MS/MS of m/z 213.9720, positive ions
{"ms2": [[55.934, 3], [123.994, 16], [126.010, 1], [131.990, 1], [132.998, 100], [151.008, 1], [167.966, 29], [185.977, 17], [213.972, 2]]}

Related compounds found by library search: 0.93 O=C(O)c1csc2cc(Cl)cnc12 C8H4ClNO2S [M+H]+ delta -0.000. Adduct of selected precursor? [M+H]+. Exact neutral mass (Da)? 212.9651. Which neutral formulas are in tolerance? C7H4NO3PS (-1.1 ppm), C8H4ClNO2S (-1.9 ppm), C4H2F3N3S2 (+2.3 ppm), C5H2ClF2NO4 (+3.2 ppm). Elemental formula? C8H4ClNO2S. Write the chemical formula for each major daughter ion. 185.977 C7H5ClNOS+; 167.966 C7H3ClNS+; 132.998 C7H3NS+. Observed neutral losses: CO (carbon monoxide) to 185.977, CH2O2 (formic acid (or H2O + CO)) to 167.966. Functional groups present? carboxylic acid, benzene ring, thiazole, aryl chloride. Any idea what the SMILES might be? O=C(O)c1nc2cc(Cl)ccc2s1. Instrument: Orbitrap ID-X. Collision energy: 60% (normalized).
